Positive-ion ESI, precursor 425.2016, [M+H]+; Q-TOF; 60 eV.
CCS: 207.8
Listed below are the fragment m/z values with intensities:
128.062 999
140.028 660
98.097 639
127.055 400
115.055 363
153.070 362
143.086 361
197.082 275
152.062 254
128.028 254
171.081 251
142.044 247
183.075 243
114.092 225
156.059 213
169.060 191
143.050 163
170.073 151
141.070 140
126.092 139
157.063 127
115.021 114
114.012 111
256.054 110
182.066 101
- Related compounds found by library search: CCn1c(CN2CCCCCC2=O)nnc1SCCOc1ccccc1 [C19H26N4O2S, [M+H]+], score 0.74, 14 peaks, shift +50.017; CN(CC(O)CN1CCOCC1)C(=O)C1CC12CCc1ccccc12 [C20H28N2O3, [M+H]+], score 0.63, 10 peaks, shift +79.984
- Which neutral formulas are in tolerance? C21H33N2O3PS (-1.5 ppm), C23H28N4O2S (+2.4 ppm), C17H32F4O5S (+8.6 ppm), C16H33Cl2F3N4O (-9.5 ppm); 137 CHNOPSFCl formulas within 10 ppm
- Which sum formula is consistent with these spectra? C23H28N4O2S
- What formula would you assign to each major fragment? 153.070 C12H9+, 152.062 C12H8+, 143.086 C11H11+, 140.028 C5H6N3S+, 128.062 C10H8+, 127.055 C10H7+, 115.055 C9H7+, 98.097 C6H12N+
- Proposed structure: CCn1c(CN2CCCCCC2=O)nnc1SCCOc1ccc2ccccc2c1
- Record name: 1-[(4-ethyl-5-{[2-(naphthalen-2-yloxy)ethyl]sulfanyl}-4H-1,2,4-triazol-3-yl)methyl]azepan-2-one
